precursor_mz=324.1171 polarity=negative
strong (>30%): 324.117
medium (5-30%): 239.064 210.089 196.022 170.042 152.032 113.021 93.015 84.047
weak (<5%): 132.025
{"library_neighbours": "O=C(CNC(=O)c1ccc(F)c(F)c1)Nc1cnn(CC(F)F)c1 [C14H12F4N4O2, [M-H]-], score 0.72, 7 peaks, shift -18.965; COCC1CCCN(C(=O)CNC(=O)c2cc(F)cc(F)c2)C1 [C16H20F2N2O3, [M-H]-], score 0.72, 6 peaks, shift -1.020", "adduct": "[M-H]-", "candidate_formulas": "C15H17F2N3O3 (+1.8 ppm), C10H17F6N3O2 (+5.8 ppm), C13H14F3N7 (-5.8 ppm), C10H20FN5O4S (+7.3 ppm), C21H15N3O (+8.8 ppm); 45 CHNOPSFCl formulas within 10 ppm", "formula": "C15H17F2N3O3", "precursor_ion": "C15H16F2N3O3-", "fragments": "239.064 C11H9F2N2O2-; 210.089 C9H12N3O3-; 196.022 C9H4F2NO2-; 170.042 C8H6F2NO-; 152.032 C8H4F2N-; 113.021 C6H3F2-; 93.015 C6H2F-; 84.047 C4H6NO-", "rdbe": "8", "smiles": "CN1CCN(C(=O)CNC(=O)c2ccc(F)c(F)c2)CCC1=O", "instrument": "Bruker timsTOF Pro 2", "collision_energy": "20/40/60 eV combined", "ccs": "171.9"}
